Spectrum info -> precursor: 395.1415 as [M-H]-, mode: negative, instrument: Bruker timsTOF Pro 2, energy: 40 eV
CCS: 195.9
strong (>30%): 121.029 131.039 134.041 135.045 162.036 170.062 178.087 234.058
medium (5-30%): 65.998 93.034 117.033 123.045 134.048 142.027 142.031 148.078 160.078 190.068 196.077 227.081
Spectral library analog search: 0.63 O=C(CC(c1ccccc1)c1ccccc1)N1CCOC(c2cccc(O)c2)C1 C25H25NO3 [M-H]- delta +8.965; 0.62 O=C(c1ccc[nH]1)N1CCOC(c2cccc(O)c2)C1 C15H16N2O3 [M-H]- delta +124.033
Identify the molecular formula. C22H21FN2O4
Putative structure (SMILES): O=C(CCc1ncc(-c2ccccc2F)o1)N1CCOC(c2cccc(O)c2)C1
